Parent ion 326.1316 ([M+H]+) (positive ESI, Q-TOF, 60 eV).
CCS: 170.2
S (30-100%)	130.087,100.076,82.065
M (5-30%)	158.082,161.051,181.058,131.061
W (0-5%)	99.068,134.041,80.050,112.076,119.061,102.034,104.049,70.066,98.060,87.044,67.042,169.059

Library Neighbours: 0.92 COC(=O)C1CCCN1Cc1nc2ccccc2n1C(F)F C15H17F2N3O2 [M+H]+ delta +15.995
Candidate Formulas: C15H17F2N3O3 (+1.6 ppm), C13H19F4N3S (+2.3 ppm), C14H22ClF2NO3 (-4.0 ppm), C23H16FN (-7.2 ppm), C13H17ClFN7 (+7.8 ppm); 46 CHNOPSFCl formulas within 10 ppm
Formula: C15H17F2N3O3
Smiles: C1C(O)CC(C(=O)OC)N1Cc1nc2ccccc2n1C(F)F
